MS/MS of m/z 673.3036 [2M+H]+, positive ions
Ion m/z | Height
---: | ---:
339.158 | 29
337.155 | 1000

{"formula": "C20H20N2O3", "fragments": "337.155 C20H21N2O3+", "rdbe": "12", "groups": "amide; benzene ring; pyridine", "smiles": "C(C)(CNC(=O)c1cc2ccccc2c(=O)[nH]1)Oc1cccc(C)c1", "instrument": "Bruker timsTOF Pro 2", "collision_energy": "20 eV", "ccs": "263.0"}
